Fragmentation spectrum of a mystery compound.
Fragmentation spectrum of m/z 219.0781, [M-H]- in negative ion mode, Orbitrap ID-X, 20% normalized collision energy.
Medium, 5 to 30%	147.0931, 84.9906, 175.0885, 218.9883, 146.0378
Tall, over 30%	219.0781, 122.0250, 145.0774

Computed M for [M-H]-: 219.0781 + 1.0073 = 220.0854
Searched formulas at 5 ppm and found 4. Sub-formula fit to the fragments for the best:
C8H13FN2O4 -2.5 ppm, 0%
C11H12N2O3 +2.7 ppm, 90%
C9H14F2N2S +3.6 ppm, 10%
C9H17O4P -4.9 ppm, 0%
The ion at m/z 122.0250 discriminates the candidates: C11H12N2O3 gives C6H4NO2-, while C9H14F2N2S offers no subformula.
Assigned: C11H12N2O3; ppm error +2.7; rings + double bonds 7.
Breaking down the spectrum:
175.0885 C10H11N2O-, loss of carbon dioxide (CO2)
147.0931 C9H11N2-, loss of C2O3
145.0774 C9H9N2-, loss of C2H2O3
122.0250 C6H4NO2-, loss of C5H7NO
Give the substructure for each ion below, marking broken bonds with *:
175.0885 *c1cccc(C(=O)N2CCCC2)n1
122.0250 *c1cccc(C(=O)O)n1
The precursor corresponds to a C11H12N2O3 species with structure O=C(O)c1cccc(C(=O)N2CCCC2)n1.
